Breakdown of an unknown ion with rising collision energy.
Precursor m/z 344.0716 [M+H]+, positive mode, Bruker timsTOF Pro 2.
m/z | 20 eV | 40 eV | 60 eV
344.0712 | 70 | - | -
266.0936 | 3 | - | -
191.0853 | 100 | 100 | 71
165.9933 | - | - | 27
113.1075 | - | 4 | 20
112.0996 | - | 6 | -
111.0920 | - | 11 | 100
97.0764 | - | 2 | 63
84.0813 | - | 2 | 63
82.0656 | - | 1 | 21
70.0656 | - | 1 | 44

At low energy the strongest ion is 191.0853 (C7H15N2O2S+), but at high energy 111.0920 (C6H11N2+) outgrows it.
Q: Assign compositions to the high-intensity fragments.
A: 191.0853 C7H15N2O2S+, 165.9933 C5H3F3NS+, 113.1075 C6H13N2+, 111.0920 C6H11N2+, 97.0764 C5H9N2+, 84.0813 C5H10N+, 82.0656 C5H8N+, 70.0656 C4H8N+
Q: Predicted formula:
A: C11H16F3N3O2S2
Q: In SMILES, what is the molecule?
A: CC1CN(Cc2nc(C(F)(F)F)cs2)CCN1S(C)(=O)=O
Q: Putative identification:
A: (2S)-1-methanesulfonyl-2-methyl-4-{[4-(trifluoromethyl)-1,3-thiazol-2-yl]methyl}piperazine
